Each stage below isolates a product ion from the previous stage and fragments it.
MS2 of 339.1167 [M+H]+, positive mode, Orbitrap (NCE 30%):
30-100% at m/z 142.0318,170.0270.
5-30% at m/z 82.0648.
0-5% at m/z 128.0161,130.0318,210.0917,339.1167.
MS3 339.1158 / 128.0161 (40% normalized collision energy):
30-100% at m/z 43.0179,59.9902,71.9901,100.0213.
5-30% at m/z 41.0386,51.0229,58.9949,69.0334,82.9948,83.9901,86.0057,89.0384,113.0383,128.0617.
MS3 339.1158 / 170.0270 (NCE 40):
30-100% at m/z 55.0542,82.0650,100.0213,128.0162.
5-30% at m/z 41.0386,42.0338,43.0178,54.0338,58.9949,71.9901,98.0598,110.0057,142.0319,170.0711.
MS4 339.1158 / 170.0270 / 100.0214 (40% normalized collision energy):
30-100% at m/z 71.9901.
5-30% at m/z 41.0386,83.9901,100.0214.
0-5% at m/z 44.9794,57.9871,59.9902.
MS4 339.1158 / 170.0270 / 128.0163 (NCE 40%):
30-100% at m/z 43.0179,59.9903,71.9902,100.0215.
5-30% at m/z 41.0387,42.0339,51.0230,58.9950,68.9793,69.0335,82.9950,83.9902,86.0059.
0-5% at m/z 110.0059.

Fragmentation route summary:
C19H19N2O2S+, minus C14H13NO gives C5H6NOS+
C19H19N2O2S+, minus C12H11N gives C7H8NO2S+, minus C3H2O2 gives C4H6NS+
C19H19N2O2S+, minus C12H11N gives C7H8NO2S+, minus C2H2O gives C5H6NOS+
Q: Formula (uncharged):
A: C19H18N2O2S
Q: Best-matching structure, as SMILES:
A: c1(SCC(=O)N(c2ccccc2)c2ccccc2)nc(C)c(C)o1
